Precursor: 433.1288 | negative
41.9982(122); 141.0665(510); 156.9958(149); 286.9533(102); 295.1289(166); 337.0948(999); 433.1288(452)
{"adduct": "[M+Cl]-", "candidate_formulas": "C13H28ClN6O4P (-1.1 ppm), C14H23N8O4P (+3.5 ppm), C19H27ClN2O5 (-3.6 ppm), C19H26O9 (+4.3 ppm), C18H33ClFO2PS (-4.4 ppm); 63 CHNOPSFCl formulas within 5 ppm", "formula": "C19H27ClN2O5", "fragments": "337.0948 C16H18ClN2O4-, 141.0665 C6H9N2O2-, 41.9982 CNO-", "diagnostic_ions": "41.9982 = cyanate", "smiles": "COC(=O)CC(NC(=O)C(NC(=O)OC(C)C)C(C)C)c1ccc(Cl)cc1", "name": "(S,S)-Valifenalate", "instrument": "Orbitrap ID-X", "collision_energy": "NCE 15/20/60 merged"}
